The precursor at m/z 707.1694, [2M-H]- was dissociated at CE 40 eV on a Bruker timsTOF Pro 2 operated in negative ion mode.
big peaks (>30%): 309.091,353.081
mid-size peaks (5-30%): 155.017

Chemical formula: C15H18N2O6S. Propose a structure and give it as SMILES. Cc1cc(S(=O)(=O)N2CCC3OCC(=O)NC3C2)ccc1C(=O)O.
